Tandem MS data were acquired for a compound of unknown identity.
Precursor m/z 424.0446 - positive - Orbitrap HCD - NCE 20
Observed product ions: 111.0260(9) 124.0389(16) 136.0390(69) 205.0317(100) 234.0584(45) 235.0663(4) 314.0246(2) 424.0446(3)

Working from [M+H]+: M = 424.0446 - 1.0073 = 423.0373 Da.
Taking C19H18ClNO4S2 from the 139 candidates at 5 ppm (+1.8 ppm error, RDBE 11).
What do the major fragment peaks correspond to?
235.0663 C12H13NO2S+, loss of C7H6ClO2S
234.0584 C12H12NO2S+, loss of C7H7ClO2S
205.0317 C11H9O2S+, loss of C8H10ClNO2S
136.0390 C7H6NO2+, loss of C12H13ClO2S2
124.0389 C6H6NO2+, loss of C13H13ClO2S2
111.0260 C6H7S+, loss of C13H12ClNO4S
Cleaved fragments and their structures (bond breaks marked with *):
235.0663 *Cc1ccc(C(=O)NCCc2cccs2)o1
234.0584 *Cc1ccc(C(=O)NCCc2cccs2)o1
111.0260 *CCc1cccs1
Taken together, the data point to s1cccc1CCNC(=O)c1ccc(CS(=O)(=O)Cc2ccccc2Cl)o1 (C19H18ClNO4S2).
